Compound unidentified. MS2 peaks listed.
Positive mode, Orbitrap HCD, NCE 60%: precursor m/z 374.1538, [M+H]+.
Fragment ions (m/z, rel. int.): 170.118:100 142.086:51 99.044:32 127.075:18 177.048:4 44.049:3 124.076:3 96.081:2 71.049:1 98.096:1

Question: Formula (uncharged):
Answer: C19H23N3O3S
Question: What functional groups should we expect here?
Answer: ester, amide, tertiary amine, benzene ring, piperidine, thiazole
Question: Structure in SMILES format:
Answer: CCOC(=O)C1CCCN(CC(=O)Nc2nc(-c3ccccc3)cs2)C1
